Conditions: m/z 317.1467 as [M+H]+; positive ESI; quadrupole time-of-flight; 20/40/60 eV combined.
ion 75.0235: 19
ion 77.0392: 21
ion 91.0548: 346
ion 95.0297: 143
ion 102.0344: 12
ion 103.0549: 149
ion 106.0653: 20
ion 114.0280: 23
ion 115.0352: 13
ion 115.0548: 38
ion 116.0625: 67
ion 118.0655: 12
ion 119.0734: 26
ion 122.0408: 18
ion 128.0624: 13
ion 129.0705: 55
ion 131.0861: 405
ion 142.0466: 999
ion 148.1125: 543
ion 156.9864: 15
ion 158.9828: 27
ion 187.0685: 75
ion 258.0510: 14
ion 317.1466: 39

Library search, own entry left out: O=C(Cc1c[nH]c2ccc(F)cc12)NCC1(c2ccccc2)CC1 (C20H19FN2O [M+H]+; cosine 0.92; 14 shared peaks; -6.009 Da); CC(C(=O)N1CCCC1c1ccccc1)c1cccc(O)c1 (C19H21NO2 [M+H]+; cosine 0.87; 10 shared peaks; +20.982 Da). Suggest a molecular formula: C18H18F2N2O. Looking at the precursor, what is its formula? C18H19F2N2O+. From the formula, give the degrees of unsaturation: 10. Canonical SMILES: O=C(CNc1cc(F)ccc1F)NCC1(c2ccccc2)CC1. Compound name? 2-[(2,5-difluorophenyl)amino]-N-[(1-phenylcyclopropyl)methyl]acetamide.
